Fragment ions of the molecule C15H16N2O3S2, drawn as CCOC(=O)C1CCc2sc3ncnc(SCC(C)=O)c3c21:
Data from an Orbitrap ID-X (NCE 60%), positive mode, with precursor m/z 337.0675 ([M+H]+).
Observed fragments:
178.985 3
187.032 9
188.040 3
204.988 3
205.996 100
207.004 7
219.004 2
220.012 4
221.020 15
230.051 4
235.036 2
263.030 33
